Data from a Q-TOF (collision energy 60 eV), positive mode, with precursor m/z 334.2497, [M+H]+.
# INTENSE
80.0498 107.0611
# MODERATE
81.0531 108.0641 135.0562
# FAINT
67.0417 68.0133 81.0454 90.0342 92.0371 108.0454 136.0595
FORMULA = C19H31N3O2
NAME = 1-[1-(butan-2-yl)-5-cyclopropyl-1H-pyrazole-4-carbonyl]-3-propoxypiperidine
SMILES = C1(OCCC)CCCN(C(=O)c2cnn(C(C)CC)c2C2CC2)C1
